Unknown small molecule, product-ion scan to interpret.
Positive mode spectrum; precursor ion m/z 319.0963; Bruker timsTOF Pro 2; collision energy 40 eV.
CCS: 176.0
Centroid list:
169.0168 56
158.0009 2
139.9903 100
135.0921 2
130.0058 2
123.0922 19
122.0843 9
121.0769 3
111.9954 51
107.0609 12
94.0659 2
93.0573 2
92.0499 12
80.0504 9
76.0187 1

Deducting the [M+H]+ adduct from the precursor gives 319.0963 - 1.0073 = 318.0890 Da.
75 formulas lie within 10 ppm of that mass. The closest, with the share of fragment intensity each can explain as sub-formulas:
C8H15ClN10S 0.0 ppm, 100%
C10H12F2N6O4 +0.7 ppm, 100%
C15H15ClN4O2 +2.1 ppm, 100%
C10H16Cl2N8 +4.8 ppm, 100%
No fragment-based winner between C15H15ClN4O2 and C10H16Cl2N8; C15H15ClN4O2 is assigned (+2.1 ppm, RDBE 10).
Working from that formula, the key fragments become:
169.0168 C7H6ClN2O+, loss of C8H10N2O
139.9903 C6H3ClNO+, loss of C9H13N3O
123.0922 C7H11N2+, loss of C8H5ClN2O2
111.9954 C5H3ClN+, loss of C10H13N3O2
92.0499 C6H6N+, loss of C9H10ClN3O2
Observed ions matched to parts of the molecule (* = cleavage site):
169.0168 *CNC(=O)c1ccc(Cl)cn1
139.9903 *C(=O)c1ccc(Cl)cn1
123.0922 *N(C)Cc1ccncc1
111.9954 *c1ccc(Cl)cn1
Formula C15H15ClN4O2 - structure CN(Cc1ccncc1)C(=O)CNC(=O)c1ccc(Cl)cn1.
